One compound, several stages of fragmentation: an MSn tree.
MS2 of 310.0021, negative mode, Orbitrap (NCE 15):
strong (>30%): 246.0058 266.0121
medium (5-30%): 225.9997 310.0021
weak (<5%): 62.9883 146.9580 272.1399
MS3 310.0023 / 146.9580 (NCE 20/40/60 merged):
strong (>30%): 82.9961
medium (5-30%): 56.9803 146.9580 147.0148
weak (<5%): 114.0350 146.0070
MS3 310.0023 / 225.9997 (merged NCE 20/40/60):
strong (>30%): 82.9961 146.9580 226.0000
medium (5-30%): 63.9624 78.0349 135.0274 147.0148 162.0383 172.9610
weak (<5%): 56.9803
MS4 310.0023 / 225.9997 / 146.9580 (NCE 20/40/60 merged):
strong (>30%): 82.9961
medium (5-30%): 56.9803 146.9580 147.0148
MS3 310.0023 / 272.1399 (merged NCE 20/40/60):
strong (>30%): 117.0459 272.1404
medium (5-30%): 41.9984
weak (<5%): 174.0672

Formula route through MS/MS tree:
C10H10F2NO4S2-, minus C6H7F2NO2 gives C4H3O2S2-
C10H10F2NO4S2-, minus CH2F2O2 gives C9H8NO2S2-, minus C5H5N gives C4H3O2S2-
Name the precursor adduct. [M-H]-
Provide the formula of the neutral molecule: C10H11F2NO4S2
Enter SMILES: O=C(O)C1CN(S(=O)(=O)c2ccsc2)CCC1(F)F
